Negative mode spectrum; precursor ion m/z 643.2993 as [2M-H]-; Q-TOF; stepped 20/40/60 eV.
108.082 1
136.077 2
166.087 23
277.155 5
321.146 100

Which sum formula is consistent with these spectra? C16H22N2O5. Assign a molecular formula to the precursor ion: C32H43N4O10-. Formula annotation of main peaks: 321.146 C16H21N2O5-; 277.155 C15H21N2O3-; 166.087 C9H12NO2-. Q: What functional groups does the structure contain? carboxylic acid, amide, piperidine. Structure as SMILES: C1CC(C(=O)O)CN(C(=O)C2(c3cc(C)no3)CCOCC2)C1. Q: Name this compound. 1-[4-(3-methyl-1,2-oxazol-5-yl)oxane-4-carbonyl]piperidine-3-carboxylic acid.
